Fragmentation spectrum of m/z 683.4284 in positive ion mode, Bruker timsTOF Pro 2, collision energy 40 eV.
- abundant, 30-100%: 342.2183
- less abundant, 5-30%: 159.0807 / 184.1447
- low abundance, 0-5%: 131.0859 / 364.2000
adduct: [2M+H]+
formula: C20H27N3O2
smiles: CC(C)N1C(=O)NC2CN(C(=O)c3ccccc3C3(C)CC3)CCC21
